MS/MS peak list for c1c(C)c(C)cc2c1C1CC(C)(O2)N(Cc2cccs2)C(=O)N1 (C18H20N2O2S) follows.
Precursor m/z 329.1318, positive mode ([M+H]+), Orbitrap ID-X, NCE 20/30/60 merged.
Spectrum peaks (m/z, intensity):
```text
97.0104;12
161.0961;3
173.0962;100
185.0963;4
187.0995;3
202.1227;10
245.1286;58
```
